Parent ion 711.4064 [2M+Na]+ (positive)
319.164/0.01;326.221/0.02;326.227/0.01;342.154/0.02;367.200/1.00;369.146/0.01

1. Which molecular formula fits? C20H28N2O3
2. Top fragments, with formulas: 367.200 C20H28N2NaO3+
3. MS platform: Bruker timsTOF Pro 2
4. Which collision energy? 40 eV
5. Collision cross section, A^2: 256.8
